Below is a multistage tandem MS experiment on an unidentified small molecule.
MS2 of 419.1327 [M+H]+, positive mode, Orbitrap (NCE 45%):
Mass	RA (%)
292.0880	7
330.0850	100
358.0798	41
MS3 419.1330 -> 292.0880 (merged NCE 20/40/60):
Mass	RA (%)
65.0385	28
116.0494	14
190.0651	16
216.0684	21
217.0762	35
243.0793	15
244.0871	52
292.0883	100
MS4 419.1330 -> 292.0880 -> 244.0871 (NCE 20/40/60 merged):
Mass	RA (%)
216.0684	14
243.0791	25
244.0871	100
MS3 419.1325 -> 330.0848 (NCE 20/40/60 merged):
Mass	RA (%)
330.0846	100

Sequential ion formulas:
C20H18F3N4O3+ -(C3H7F2NO2)-> C17H11FN3O+ -(CHFO)-> C16H10N3+
C20H18F3N4O3+ -(C3H7NO2)-> C17H11F3N3O+
Formula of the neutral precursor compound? C20H17F3N4O3. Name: GNF-5. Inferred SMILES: O=C(NCCO)c1cccc(-c2cc(Nc3ccc(OC(F)(F)F)cc3)ncn2)c1.
